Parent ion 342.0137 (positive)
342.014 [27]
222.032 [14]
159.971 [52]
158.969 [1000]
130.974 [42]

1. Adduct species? [M+H]+
2. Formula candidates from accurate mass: C10H13ClNO8P (-0.9 ppm), C13H12ClN3O2S2 (+1.4 ppm), C16H2F3N3O3 (+4.7 ppm), C8H6F3N5O5S (+6.6 ppm), C6H12ClF3N5O2PS (-7.5 ppm); 110 CHNOPSFCl formulas within 10 ppm
3. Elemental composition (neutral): C13H12ClN3O2S2
4. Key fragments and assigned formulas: 158.969 C4H3N2OS2+, 130.974 C3H3N2S2+
5. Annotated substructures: amide, thioether, benzene ring, aryl chloride
6. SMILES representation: CC1CN(C(=O)CSc2nncs2)c2cccc(Cl)c2O1
7. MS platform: Bruker timsTOF Pro 2
8. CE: 20 eV
9. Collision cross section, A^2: 175.0
